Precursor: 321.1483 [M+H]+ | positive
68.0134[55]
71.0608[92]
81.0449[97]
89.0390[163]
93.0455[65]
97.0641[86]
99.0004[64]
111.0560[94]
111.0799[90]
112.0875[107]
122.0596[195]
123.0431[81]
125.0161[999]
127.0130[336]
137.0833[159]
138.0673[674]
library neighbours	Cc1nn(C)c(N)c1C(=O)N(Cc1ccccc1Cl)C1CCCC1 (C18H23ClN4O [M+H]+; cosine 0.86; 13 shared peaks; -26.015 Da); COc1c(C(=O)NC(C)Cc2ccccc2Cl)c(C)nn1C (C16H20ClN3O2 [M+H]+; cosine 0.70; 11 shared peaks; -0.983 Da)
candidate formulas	C16H21ClN4O (+2.0 ppm), C14H17FN6O2 (+4.1 ppm), C19H19F3O (+6.9 ppm), C15H22F2O5 (-7.8 ppm); 44 CHNOPSFCl formulas within 10 ppm
formula	C16H21ClN4O
precursor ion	C16H22ClN4O+
smiles	CCC(Cc1ccc(Cl)cc1)NC(=O)c1c(C)nn(C)c1N
instrument	Bruker timsTOF Pro 2
collision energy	60 eV
ccs	176.1
